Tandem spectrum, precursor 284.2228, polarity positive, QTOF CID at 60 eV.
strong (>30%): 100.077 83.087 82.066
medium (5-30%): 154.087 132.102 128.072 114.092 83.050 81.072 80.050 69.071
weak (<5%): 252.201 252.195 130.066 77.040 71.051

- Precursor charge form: [M+H]+
- Which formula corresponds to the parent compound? C16H29NO3
- Functional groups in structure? amide, alcohol, methoxy, pyrrolidine
- Structure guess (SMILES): COCC1CC(O)CN1C(=O)C1CC(C)CC(C)(C)C1
